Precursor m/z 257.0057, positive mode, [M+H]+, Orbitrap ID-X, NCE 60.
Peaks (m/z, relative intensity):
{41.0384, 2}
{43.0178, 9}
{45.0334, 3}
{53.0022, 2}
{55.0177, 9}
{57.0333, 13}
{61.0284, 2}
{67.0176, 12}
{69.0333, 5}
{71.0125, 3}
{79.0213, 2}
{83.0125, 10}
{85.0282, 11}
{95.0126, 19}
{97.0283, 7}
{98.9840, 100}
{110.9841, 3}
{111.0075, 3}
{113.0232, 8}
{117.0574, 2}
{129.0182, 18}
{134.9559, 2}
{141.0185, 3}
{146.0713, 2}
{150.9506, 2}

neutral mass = 255.9984
formula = C6H9O9P
rdbe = 3
groups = lactone; alcohol; phosphate
name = L-Ascorbic acid 2-phosphate
smiles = O=C1OC(C(O)CO)C(O)=C1OP(=O)(O)O
